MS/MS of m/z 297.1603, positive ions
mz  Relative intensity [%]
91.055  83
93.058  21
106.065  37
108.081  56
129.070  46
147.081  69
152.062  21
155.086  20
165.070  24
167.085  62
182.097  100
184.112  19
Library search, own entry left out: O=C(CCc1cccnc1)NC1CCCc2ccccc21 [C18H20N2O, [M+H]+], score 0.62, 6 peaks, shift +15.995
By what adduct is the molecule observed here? [M+H]+
Which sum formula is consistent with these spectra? C18H20N2O2
Deduced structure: Cc1ccc(NC(=O)CCCc2ccccc2)cc1C(N)=O
Instrument: Bruker timsTOF Pro 2
CE: 40 eV
CCS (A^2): 171.8
